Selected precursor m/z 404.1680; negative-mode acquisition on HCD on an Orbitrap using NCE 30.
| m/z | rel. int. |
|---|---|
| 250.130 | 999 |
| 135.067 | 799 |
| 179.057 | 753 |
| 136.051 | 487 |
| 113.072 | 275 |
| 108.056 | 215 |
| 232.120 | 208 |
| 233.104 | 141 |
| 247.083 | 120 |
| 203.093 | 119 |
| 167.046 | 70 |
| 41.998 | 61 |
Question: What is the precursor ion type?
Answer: [M-H]-
Question: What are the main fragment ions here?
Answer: 250.130 C11H16N5O2-, 247.083 C11H11N4O3-, 233.104 C11H13N4O2-, 179.057 C7H7N4O2-, 136.051 C6H6N3O-, 135.067 C6H7N4-, 113.072 C5H9N2O-, 108.056 C5H6N3-
Question: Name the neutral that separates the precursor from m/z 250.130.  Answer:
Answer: C6H6N2O3
Question: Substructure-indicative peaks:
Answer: 41.998 = cyanate
Question: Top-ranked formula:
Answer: C17H23N7O5
Question: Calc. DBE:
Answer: 10
Question: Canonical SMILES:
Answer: N1(C)C(=O)CC(C(=O)NC(Cc2cnc[nH]2)C(=O)N2CCCC2C(N)=O)NC1=O
Question: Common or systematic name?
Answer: Taltirelin
